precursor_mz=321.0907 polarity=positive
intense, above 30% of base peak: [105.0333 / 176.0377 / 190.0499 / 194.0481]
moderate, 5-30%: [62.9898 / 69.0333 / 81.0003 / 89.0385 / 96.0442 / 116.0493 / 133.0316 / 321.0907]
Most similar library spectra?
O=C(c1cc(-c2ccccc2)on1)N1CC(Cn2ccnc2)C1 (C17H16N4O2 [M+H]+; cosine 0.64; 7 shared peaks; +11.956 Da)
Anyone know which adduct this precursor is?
[M+H]+
State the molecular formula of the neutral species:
C15H16N2O4S
Candidate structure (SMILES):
CS(=O)(=O)C1CCN(C(=O)c2cc(-c3ccccc3)on2)C1
MS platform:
Orbitrap ID-X, MSn scans merged into one pseudo-MS2
Energy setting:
merged NCE 20/30/40/60
